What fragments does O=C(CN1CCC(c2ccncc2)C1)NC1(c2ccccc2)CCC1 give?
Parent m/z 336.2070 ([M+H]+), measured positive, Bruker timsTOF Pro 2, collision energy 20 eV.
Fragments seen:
<mz>87.055 103.055 120.081 131.086 161.108 206.129 336.207</mz>
<intensity>6 5 15 72 16 100 65</intensity>
<assignment>"C3H7N2O+" "C8H7+" "C8H10N+" "C10H11+" "C10H13N2+" "C11H16N3O+" "C21H26N3O+"</assignment>
CCS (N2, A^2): 185.9
